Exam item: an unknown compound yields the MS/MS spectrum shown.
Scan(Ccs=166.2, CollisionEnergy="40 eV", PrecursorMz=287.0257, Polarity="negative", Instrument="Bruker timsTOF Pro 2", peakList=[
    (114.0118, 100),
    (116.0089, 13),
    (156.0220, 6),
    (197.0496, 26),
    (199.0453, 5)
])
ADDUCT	[M-H]-
PRECURSOR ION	C11H12ClN2O3S-
FORMULA	C11H13ClN2O3S
RDBE	6
GROUPS	carboxylic acid; amide; thioether; aryl chloride
SMILES	Cn1cc(Cl)cc1C(=O)NC1(C(=O)O)CCSC1
